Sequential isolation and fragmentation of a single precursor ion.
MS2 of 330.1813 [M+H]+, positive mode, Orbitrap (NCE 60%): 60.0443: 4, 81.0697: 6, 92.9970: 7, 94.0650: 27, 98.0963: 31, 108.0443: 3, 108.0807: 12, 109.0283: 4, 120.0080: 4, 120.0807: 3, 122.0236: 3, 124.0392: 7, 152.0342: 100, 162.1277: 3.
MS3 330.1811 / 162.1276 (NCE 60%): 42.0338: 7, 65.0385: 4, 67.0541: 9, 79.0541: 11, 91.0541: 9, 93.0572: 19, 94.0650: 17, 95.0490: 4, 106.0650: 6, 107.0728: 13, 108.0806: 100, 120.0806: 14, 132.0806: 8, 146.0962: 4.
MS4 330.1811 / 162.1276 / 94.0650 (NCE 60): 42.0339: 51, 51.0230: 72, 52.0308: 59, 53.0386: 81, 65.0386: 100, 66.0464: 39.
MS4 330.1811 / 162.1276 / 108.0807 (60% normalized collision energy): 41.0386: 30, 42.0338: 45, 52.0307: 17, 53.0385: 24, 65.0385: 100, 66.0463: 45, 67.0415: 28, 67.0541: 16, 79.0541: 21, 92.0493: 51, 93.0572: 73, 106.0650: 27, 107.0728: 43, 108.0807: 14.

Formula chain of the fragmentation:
C18H24N3O3+, minus C7H8N2O3 gives C11H16N+, minus C5H8 gives C6H8N+
C18H24N3O3+, minus C7H8N2O3 gives C11H16N+, minus C4H6 gives C7H10N+
formula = C18H23N3O3
smiles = COc1cc(=O)[nH]cc1C(=O)N1CCCCCC1c1cccn1C
